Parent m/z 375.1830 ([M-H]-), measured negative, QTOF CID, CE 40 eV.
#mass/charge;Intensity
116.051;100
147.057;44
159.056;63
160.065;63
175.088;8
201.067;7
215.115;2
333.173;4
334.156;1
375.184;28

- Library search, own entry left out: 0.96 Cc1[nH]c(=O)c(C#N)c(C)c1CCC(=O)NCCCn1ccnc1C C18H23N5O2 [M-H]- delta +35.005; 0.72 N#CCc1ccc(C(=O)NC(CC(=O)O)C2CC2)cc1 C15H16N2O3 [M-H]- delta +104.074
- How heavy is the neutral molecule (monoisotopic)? 376.1899
- Formulas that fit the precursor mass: C22H24N4O2 (+0.9 ppm), C16H31F3O4S (+2.0 ppm), C12H30F2N6OS2 (+3.2 ppm); 70 CHNOPSFCl formulas within 10 ppm
- Write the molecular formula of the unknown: C22H24N4O2
- Which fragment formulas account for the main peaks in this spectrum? 160.065 C9H8N2O-, 159.056 C9H7N2O-, 116.051 C8H6N-
- Name: 3-(5-cyano-2,4-dimethyl-6-oxo-1,6-dihydropyridin-3-yl)-N-[3-(1H-indol-1-yl)propyl]propanamide
- SMILES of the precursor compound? Cc1[nH]c(=O)c(C#N)c(C)c1CCC(=O)NCCCn1ccc2ccccc21
